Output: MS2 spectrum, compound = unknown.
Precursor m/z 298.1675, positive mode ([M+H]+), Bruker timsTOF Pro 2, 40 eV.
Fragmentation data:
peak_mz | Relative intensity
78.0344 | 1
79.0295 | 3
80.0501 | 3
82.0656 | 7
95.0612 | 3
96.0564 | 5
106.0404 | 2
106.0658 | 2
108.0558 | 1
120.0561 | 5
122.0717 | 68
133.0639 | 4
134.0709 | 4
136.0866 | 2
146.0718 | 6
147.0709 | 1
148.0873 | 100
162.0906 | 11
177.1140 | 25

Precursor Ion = C16H20N5O+
Formula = C16H19N5O
Rdbe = 10
Smiles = C(=O)(CN1CCN(c2ncccn2)CC1)Nc1ccccc1
